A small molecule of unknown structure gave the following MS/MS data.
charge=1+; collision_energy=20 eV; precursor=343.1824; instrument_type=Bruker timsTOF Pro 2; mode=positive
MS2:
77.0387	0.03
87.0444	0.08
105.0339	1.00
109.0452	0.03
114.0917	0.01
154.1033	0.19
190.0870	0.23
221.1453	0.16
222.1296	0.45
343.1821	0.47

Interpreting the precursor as [M+H]+ gives M = 343.1824 - 1.0073, i.e. 342.1751 Da.
46 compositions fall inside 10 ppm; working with C20H23FN2O2 (+2.2 ppm; RDBE 10).
Fragment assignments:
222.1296 C13H17FNO+, loss of C7H7NO
221.1453 C13H18FN2+, loss of C7H6O2
190.0870 C11H12NO2+, loss of C9H12FN
154.1033 C9H13FN+, loss of C11H11NO2
105.0339 C7H5O+, loss of C13H19FN2O; benzoyl
Bond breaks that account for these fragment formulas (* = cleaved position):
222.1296 *CCCC(=O)N(CC)Cc1cccc(F)c1
190.0870 *C(=O)CCCNC(=O)c1ccccc1
154.1033 *N(CC)Cc1cccc(F)c1
105.0339 *C(=O)c1ccccc1
Hence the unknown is CCN(Cc1cccc(F)c1)C(=O)CCCNC(=O)c1ccccc1, corresponding to C20H23FN2O2.
